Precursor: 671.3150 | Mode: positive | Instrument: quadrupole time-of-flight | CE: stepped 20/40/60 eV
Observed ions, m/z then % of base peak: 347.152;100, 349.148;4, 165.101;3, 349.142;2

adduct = [2M+Na]+
formula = C15H24N4O2S
groups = amide; urea; piperidine; thiazole
smiles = CCc1cnc(CCNC(=O)N2CCCC(CC(N)=O)C2)s1
